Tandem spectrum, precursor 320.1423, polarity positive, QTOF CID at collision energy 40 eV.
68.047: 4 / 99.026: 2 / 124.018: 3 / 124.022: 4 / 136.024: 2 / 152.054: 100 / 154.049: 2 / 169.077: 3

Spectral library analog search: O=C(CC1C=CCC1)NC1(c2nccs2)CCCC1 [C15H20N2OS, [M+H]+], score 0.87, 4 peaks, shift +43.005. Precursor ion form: [M+H]+. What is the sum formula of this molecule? C16H21N3O2S. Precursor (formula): C16H22N3O2S+. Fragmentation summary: 152.054 C8H10NS+; 124.022 C6H6NS+. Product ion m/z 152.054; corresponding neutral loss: C8H12N2O2. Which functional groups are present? amide; lactam; thiazole. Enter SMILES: CC(NC(=O)C1CC(=O)N(C2CC2)C1)c1csc(C2CC2)n1.
